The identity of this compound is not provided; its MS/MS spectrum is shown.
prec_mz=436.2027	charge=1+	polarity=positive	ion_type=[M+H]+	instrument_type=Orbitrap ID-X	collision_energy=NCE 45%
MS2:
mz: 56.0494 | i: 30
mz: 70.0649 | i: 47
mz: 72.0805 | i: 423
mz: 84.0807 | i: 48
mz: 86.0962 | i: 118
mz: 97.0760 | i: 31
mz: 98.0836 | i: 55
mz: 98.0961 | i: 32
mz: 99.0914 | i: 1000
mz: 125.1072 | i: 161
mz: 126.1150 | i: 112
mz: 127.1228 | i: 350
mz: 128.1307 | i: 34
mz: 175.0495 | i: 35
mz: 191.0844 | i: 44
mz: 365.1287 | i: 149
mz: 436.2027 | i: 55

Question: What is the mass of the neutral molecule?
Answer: 435.1940
Question: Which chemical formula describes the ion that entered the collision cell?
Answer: C20H30N5O4S+
Question: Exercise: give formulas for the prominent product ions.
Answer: 127.1228 C7H15N2+, 99.0914 C5H11N2+, 72.0805 C4H10N+
Question: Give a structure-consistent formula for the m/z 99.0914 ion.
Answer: C5H11N2+
Question: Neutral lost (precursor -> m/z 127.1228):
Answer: C13H15N3O4S
Question: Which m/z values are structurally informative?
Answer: 70.0649 = pyrrolinium (proline/pyrrolidine immonium)
Question: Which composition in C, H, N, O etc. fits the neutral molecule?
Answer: C20H29N5O4S
Question: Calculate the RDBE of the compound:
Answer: 9
Question: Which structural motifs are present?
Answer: amide; tertiary amine; sulfonamide; piperazine; pyrrolidine; furan; pyrazole
Question: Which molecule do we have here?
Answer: 1-({2-METHYL-5-[4-(PYRROLIDINE-1-CARBONYL)-1H-PYRAZOL-5-YL]FURAN-3-YL}SULFONYL)-4-PROPYLPIPERAZINE
Question: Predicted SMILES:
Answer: CCCN1CCN(S(=O)(=O)c2cc(-c3[nH]ncc3C(=O)N3CCCC3)oc2C)CC1
